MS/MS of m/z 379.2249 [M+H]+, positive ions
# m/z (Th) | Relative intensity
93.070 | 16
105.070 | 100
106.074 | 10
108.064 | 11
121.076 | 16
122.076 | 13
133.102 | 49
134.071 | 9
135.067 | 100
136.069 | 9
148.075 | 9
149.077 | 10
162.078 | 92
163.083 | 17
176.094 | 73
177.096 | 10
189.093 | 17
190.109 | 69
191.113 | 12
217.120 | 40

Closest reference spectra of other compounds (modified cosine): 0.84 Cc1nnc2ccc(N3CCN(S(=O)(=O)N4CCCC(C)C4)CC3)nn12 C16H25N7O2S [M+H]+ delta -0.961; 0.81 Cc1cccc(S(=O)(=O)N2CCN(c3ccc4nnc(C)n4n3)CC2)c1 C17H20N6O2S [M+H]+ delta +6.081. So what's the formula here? C21H26N6O. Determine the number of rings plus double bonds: 12. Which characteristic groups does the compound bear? amide; benzene ring; piperazine. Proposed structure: Cc1ccc(C(C)(C)C(=O)N2CCN(c3ccc4nnc(C)n4n3)CC2)cc1. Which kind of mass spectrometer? Bruker timsTOF Pro 2. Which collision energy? 60 eV. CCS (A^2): 195.5.
